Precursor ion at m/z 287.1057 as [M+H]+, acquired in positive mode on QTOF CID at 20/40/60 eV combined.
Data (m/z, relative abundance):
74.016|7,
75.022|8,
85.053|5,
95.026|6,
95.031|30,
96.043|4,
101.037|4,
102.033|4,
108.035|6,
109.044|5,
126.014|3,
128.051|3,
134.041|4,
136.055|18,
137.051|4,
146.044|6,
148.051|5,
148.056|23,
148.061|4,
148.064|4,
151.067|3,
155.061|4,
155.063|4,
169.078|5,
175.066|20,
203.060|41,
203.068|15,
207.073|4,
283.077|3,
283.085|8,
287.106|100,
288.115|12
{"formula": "C13H11FN6O", "smiles": "Cc1c(C(=O)Nc2nnc[nH]2)cnn1-c1ccc(F)cc1"}
